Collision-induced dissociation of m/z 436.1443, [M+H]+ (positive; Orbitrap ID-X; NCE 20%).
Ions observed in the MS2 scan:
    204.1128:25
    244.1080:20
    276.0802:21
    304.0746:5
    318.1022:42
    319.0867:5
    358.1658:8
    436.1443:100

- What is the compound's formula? C22H21N5O3S
- Anyone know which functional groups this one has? amide; thioether; benzene ring; pyrazole
- SMILES: Cc1c(NC(=O)CSc2nnc(Cc3ccccc3)o2)c(=O)n(-c2ccccc2)n1C
